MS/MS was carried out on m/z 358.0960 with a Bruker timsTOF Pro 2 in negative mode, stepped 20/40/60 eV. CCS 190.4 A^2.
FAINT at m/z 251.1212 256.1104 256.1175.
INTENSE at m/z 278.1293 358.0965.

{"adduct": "[M-H]-", "formula": "C18H18ClN3O3", "groups": "amide; lactam; pyridine; furan; aryl chloride", "smiles": "O=C(NCC1CC(=O)N(C2CC2)C1c1cccnc1)c1ccoc1Cl", "name": "2-chloro-N-{[(2R,3S)-1-cyclopropyl-5-oxo-2-(pyridin-3-yl)pyrrolidin-3-yl]methyl}furan-3-carboxamide"}
